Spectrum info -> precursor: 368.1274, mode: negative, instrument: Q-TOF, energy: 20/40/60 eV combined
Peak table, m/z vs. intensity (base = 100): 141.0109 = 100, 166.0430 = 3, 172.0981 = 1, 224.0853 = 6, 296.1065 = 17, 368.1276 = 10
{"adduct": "[M-H]-", "candidate_formulas": "C18H24ClNO5 (+1.0 ppm), C15H15F4N7 (+5.9 ppm), C8H23Cl2F2N9O (-6.5 ppm), C17H25ClN3O2P (-7.1 ppm), C22H24ClNS (+7.8 ppm); 87 CHNOPSFCl formulas within 10 ppm", "formula": "C18H24ClNO5", "smiles": "Cc1cc(Cl)ccc1OC(C)C(=O)N(CCC(=O)O)C1CCOCC1"}
